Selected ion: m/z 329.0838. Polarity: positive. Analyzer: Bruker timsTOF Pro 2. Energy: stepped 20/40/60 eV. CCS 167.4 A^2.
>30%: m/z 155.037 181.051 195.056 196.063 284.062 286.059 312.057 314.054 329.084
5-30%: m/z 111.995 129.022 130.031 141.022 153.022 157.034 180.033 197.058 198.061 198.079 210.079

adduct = [M+H]+
formula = C13H17ClN4O2S
fragments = 312.057 C13H15ClN3O2S+, 284.062 C12H15ClN3OS+, 155.037 C7H8ClN2+
neutral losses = H3N (ammonia) to 312.057; CH3NO (formamide (or NH3 + CO)) to 284.062
groups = amide; thioether; pyridine; piperazine; aryl chloride
smiles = NC(=O)CSCC(=O)N1CCN(c2ccc(Cl)cn2)CC1
